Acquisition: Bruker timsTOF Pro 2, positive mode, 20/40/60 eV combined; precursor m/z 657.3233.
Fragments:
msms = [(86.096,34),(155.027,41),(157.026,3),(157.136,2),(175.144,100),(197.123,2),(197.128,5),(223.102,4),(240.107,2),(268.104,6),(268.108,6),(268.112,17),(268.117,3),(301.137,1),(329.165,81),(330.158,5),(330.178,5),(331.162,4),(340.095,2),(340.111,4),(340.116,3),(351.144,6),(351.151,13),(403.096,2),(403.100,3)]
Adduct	[2M+H]+
Formula	C14H24N4O3S
Smiles	Cc1nc(NC(=O)NC(CC(C)C)C(=O)NCCO)sc1C
Name	(2S)-2-{[(4,5-dimethyl-1,3-thiazol-2-yl)carbamoyl]amino}-N-(2-hydroxyethyl)-4-methylpentanamide
